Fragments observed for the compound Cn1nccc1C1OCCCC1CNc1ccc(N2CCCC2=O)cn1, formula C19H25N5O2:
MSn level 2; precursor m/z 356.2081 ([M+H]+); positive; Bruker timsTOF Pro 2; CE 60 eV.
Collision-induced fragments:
94.065[4] <C6H8N+>|95.061[8] <C5H7N2+>|105.045[5] <C6H5N2+>|106.066[6] <C7H8N+>|107.061[6] <C6H7N2+>|121.076[9] <C7H9N2+>|122.072[3] <C6H8N3+>|122.084[5] <C7H10N2+>|133.040[3] <C7H5N2O+>|133.076[11] <C8H9N2+>|134.081[13]|149.071[3] <C8H9N2O+>|161.071[61] <C9H9N2O+>|163.086[7] <C9H11N2O+>|167.119[11] <C9H15N2O+>|190.098[100] <C10H12N3O+>
CCS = 176.8
